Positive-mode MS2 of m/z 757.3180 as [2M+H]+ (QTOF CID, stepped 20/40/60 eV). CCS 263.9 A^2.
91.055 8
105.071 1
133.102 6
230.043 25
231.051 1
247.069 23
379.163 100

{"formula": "C20H21F3N2O2", "precursor_ion": "C40H43F6N4O4+", "groups": "amide, benzene ring, trifluoromethyl", "smiles": "CC(=O)Nc1cc(C(=O)NCC(C)(C)c2ccccc2)cc(C(F)(F)F)c1", "name": "3-acetamido-N-(2-methyl-2-phenylpropyl)-5-(trifluoromethyl)benzamide"}
